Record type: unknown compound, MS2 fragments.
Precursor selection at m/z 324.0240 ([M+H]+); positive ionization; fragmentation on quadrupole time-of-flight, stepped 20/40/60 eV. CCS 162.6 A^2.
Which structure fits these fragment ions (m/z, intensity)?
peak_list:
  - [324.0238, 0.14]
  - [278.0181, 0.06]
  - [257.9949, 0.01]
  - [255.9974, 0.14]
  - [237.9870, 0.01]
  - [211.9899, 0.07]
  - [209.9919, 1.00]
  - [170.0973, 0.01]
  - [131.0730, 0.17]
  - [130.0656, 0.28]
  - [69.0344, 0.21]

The [M+H]+ assignment implies a neutral mass of 324.0240 - 1.0073 = 323.0167 Da.
The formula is C14H14BrNO3 (+3.2 ppm, RDBE 8).
Explaining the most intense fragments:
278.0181 C13H13BrNO+, loss of formic acid (or H2O + CO) (CH2O2)
255.9974 C10H11BrNO2+, loss of C4H4O
209.9919 C9H9BrN+, loss of C5H6O3
131.0730 C9H9N+, loss of C5H6BrO3
130.0656 C9H8N+, loss of C5H7BrO3
69.0344 C4H5O+, loss of C10H10BrNO2
The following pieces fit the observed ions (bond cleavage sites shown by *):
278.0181 *C1CCN(C(=O)C2CC2)c2ccc(Br)cc21
255.9974 *N1CCC(C(=O)O)c2cc(Br)ccc21
209.9919 *C1CCN(*)c2ccc(Br)cc21
69.0344 *C(=O)C1CC1
This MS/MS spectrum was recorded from O=C(O)C1CCN(C(=O)C2CC2)c2ccc(Br)cc21, which has the formula C14H14BrNO3.
